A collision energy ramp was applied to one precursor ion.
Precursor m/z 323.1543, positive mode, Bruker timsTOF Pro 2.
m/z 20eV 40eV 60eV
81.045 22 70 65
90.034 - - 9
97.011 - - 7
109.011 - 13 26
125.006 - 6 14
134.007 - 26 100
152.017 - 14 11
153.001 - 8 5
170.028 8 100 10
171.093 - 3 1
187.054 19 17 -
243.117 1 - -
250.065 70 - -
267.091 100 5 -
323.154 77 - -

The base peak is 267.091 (C11H15N4O2S+) when the collision energy is low and 134.007 (C7H4NS+) when it is high.
1. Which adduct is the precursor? [M+H]+
2. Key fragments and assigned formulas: 267.091 C11H15N4O2S+; 250.065 C11H12N3O2S+; 170.028 C7H8NO2S+; 152.017 C7H6NOS+; 134.007 C7H4NS+; 125.006 C6H5OS+; 109.011 C6H5S+; 81.045 C4H5N2+
3. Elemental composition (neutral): C15H22N4O2S
4. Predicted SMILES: CC(C)(C)NS(=O)(=O)c1ccccc1CNCc1cc[nH]n1
5. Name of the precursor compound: N-tert-butyl-2-({[(1H-pyrazol-3-yl)methyl]amino}methyl)benzene-1-sulfonamide
